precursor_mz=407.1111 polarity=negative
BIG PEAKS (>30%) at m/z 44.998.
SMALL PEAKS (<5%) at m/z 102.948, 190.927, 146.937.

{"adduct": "[M+HCOO]-", "formula": "C16H16F2N6S", "smiles": "C(#N)c1ccc(N2CCN(c3cc(C(F)F)nc(SC)n3)CC2)cn1", "name": "5-{4-[6-(difluoromethyl)-2-(methylsulfanyl)pyrimidin-4-yl]piperazin-1-yl}pyridine-2-carbonitrile", "instrument": "Orbitrap ID-X", "collision_energy": "merged NCE 15/20/60"}
